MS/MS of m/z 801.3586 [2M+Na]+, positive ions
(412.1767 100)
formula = C22H23N5O2
precursor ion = C44H46N10NaO4+
instrument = Bruker timsTOF Pro 2
collision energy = 60 eV
ccs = 278.1
